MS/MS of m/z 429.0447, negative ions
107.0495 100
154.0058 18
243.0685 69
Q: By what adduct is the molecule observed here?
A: [M+Cl]-
Q: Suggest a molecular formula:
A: C18H19ClN2O4S
Q: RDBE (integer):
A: 10
Q: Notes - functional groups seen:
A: amide, aniline nitrogen, sulfonamide, benzene ring, aryl chloride
Q: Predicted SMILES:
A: Cc1cccc(OCC(=O)Nc2ccc(Cl)c(N3CCCS3(=O)=O)c2)c1
Q: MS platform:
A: Orbitrap ID-X
Q: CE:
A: 60% (normalized)
